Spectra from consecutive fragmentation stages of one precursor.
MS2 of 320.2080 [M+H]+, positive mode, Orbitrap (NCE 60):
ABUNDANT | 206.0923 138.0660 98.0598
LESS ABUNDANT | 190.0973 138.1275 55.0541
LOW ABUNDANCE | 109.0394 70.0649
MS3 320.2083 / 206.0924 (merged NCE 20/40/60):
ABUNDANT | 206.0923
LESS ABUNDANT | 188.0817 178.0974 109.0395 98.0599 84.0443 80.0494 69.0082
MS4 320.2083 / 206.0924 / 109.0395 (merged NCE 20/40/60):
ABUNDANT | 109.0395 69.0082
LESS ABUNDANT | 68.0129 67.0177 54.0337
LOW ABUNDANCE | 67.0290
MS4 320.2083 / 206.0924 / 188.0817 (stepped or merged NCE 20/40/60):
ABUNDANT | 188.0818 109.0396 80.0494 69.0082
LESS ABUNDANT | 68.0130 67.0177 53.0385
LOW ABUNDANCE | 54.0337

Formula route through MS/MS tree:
C16H26N5O2+, minus C6H14N2 gives C10H12N3O2+, minus C5H7NO gives C5H5N2O+
C16H26N5O2+, minus C6H14N2 gives C10H12N3O2+, minus H2O gives C10H10N3O+
From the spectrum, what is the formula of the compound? C16H25N5O2
Molecular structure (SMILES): N1(c2nc(=O)cc(C)[nH]2)CCC(C(N)=O)(N2CCCCC2)CC1
